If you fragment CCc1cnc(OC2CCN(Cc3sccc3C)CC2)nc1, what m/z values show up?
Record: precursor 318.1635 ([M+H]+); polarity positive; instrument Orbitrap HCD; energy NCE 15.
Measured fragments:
large (above 30% of base peak):
111.0261 [C6H7S+]	194.0995 [C11H16NS+]	235.0899	318.1633 [C17H24N3OS+]
medium (5-30%):
82.0649 [C5H8N+]
small (below 5%):
84.0807 [C5H10N+]	125.0707 [C6H9N2O+]
